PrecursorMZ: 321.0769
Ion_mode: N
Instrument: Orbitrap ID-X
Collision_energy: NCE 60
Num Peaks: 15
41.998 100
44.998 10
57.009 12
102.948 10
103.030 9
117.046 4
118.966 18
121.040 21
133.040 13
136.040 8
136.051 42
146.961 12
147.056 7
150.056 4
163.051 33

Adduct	[M+Cl]-
Formula	C14H14N4O3
Name	Pyridoxal isonicotinoyl hydrazone
Smiles	OCc1cnc(C)c(O)c1C=NNC(=O)c1ccncc1
